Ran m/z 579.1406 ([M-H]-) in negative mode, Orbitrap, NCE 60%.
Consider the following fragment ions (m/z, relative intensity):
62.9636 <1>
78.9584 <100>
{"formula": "C23H26FN6O9P", "fragments": "78.9584 O3P-", "diagnostic_ions": "78.9584 = metaphosphate", "class": "Aniline and substituted anilines", "smiles": "c1(OC)c(OC)cc(Nc2ncc(F)c(Nc3ccc4c(n3)N(COP(=O)(O)O)C(=O)C(C)(C)O4)n2)cc1OC", "name": "Fostamatinib"}
